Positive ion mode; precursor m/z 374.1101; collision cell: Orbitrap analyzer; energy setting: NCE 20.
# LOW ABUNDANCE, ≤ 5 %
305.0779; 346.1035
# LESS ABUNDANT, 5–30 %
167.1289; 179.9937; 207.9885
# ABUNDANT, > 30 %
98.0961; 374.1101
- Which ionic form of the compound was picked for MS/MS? [M+H]+
- Monoisotopic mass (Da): 373.1031
- Proposed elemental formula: C17H19N5OS2
- Candidate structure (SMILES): O=C(Cc1csc(-c2cccs2)n1)N1CCC(Cn2ccnn2)CC1
